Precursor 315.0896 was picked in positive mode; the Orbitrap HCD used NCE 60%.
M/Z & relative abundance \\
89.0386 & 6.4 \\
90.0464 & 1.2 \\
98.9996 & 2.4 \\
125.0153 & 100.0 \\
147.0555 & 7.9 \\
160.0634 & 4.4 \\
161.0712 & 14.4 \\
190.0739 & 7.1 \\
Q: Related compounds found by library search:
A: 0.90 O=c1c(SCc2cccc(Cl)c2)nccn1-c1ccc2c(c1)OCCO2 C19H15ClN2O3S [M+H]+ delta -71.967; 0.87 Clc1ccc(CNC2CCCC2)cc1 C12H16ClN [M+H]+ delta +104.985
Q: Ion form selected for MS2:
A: [M+H]+
Q: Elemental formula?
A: C17H15ClN2O2
Q: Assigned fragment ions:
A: 190.0739 C10H10N2O2+; 161.0712 C9H9N2O+; 147.0555 C8H7N2O+; 125.0153 C7H6Cl+; 89.0386 C7H5+
Q: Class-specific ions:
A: 125.0153 = chlorobenzyl
Q: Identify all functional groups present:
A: methoxy, aniline nitrogen, benzene ring, pyridine, aryl chloride
Q: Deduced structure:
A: COc1cc(N)c2nc(OCc3cccc(Cl)c3)ccc2c1
